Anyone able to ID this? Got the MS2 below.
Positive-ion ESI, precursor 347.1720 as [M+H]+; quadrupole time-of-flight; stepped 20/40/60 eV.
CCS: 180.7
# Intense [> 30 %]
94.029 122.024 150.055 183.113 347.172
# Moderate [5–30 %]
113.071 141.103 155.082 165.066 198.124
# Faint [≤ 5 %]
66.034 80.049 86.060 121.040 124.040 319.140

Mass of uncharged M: 346.1641. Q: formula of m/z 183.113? C9H15N2O2+. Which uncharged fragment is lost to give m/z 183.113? C8H8N2O2. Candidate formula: C17H22N4O4. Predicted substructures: amide, pyridine, morpholine. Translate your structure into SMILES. CCOc1ncccc1C(=O)N1CCOC(c2nnc(C(C)C)o2)C1.
